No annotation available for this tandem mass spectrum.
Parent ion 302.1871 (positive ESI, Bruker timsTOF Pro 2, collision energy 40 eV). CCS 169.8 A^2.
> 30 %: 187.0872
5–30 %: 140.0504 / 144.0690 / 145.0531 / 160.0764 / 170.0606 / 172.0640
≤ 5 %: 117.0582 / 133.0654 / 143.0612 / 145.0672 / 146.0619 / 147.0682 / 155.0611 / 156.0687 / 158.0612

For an [M+H]+ ion, the uncharged species has mass 302.1871 - 1.0073 = 301.1798 Da.
For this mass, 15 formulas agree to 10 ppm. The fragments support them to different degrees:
C9H25ClFN7O +1.7 ppm, 54%
C8H25FN7O2P +2.3 ppm, 76%
C17H23N3O2 +2.6 ppm, 99%
C12H24ClN7 +5.5 ppm, 87%
C10H20FN9O +7.8 ppm, 78%
Record: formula C17H23N3O2; mass accuracy +2.6 ppm; RDBE 8; chosen by fragment support.
Annotated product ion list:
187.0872 C11H11N2O+, loss of C6H13NO
172.0640 C10H8N2O+, loss of C7H16NO
170.0606 C11H8NO+, loss of C6H16N2O
158.0612 C10H8NO+, loss of C7H16N2O
156.0687 C10H8N2+, loss of C7H16NO2
155.0611 C10H7N2+, loss of C7H17NO2
144.0690 C9H8N2+, loss of C8H16NO2
140.0504 C10H6N+, loss of C7H18N2O2
Pieces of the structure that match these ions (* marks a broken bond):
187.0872 *Cc1c[nH]nc1-c1ccc(OC)cc1
172.0640 *c1c[nH]nc1-c1ccc(OC)cc1
156.0687 *Cc1c[nH]nc1-c1ccc(*)cc1
155.0611 *Cc1c[nH]nc1-c1ccc(*)cc1
Candidate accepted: COc1ccc(-c2n[nH]cc2CNCC2CCCOC2)cc1, C17H23N3O2.
